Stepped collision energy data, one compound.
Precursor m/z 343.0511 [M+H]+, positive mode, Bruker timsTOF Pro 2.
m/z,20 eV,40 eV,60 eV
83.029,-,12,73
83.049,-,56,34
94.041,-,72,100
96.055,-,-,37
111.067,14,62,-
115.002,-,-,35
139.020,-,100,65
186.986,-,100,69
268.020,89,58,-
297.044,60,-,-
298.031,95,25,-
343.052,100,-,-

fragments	298.031 C11H9FN3O4S+, 297.044 C11H10FN4O3S+, 268.020 C10H7FN3O3S+, 186.986 C7H4FO3S+, 96.055 C4H6N3+
formula	C12H11FN4O5S
smiles	NC(=O)Cn1cc(NS(=O)(=O)c2cc(F)cc(C(=O)O)c2)cn1
